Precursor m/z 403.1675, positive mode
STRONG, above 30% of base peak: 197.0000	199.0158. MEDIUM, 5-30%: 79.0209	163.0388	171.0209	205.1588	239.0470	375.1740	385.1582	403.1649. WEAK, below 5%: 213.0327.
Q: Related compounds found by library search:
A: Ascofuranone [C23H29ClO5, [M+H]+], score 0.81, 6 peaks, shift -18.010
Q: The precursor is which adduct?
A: [M+H]+
Q: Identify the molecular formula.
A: C23H27ClO4
Q: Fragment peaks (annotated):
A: 199.0158 C9H8ClO3+; 197.0000 C9H6ClO3+; 163.0388 C9H7O3+
Q: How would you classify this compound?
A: Carbonyl compounds
Q: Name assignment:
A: Ilicicolin E
Q: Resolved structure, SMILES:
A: CC(C=CC1(C)C(C)C=CC(=O)C1C)=CCc1c(O)c(Cl)c(C)c(C=O)c1O
Q: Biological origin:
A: Neonectria ditissima
Q: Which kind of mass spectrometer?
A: Orbitrap ID-X
Q: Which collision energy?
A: stepped or merged NCE 20/30/60
